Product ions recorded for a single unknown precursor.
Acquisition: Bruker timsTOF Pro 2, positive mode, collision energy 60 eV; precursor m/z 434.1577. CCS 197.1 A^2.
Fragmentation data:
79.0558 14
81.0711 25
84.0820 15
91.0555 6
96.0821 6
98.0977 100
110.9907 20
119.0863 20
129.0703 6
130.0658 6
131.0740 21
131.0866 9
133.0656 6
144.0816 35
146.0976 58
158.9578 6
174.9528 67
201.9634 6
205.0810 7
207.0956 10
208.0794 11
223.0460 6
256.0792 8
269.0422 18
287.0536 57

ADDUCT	[M+H]+
NEUTRAL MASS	433.1494
PRECURSOR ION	C21H28N3O3S2+
FRAGMENTS	174.9528 C5H3O3S2+; 146.0976 C10H12N+; 98.0977 C6H12N+
DIAGNOSTIC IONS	84.0820 = tetrahydropyridinium (piperidine type)
FORMULA	C21H27N3O3S2
RDBE	10
GROUPS	amide, secondary amine, sulfonamide, benzene ring, piperidine, thiophene
SMILES	Cc1ccc2c(c1)CN(S(=O)(=O)c1ccsc1C(=O)NCC1CCCCN1)CC2
